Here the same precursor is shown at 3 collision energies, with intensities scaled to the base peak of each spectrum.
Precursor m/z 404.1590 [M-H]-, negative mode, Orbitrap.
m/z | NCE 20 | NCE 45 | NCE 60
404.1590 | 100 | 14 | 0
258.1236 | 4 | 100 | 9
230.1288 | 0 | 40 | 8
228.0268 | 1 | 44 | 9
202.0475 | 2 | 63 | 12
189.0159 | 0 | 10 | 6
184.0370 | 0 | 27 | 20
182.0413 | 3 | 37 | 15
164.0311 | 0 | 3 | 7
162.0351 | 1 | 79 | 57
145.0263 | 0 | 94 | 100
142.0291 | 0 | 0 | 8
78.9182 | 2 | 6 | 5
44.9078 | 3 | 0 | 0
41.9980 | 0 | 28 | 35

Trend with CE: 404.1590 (C21H21F3N3O2-) dominant early, 145.0263 (C7H4F3-) dominant late.
{"fragments": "258.1236 C14H16N3O2-; 230.1288 C13H16N3O-; 184.0370 C9H5F3N-; 145.0263 C7H4F3-; 41.9980 CNO-", "formula": "C21H22F3N3O2", "smiles": "O=C(CNC(=O)c1cccc(C(F)(F)F)c1)NC1CCN(Cc2ccccc2)C1"}
